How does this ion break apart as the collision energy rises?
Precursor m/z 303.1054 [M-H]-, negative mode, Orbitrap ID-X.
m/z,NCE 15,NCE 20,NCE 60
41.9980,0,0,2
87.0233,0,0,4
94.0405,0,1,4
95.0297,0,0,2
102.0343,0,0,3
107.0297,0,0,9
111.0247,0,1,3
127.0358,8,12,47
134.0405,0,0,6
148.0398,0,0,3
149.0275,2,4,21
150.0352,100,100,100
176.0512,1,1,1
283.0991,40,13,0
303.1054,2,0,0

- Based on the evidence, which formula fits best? C15H14F2N4O
- Candidate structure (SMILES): O=C(Cc1ccc(F)cc1F)NC1CN(c2cnccn2)C1
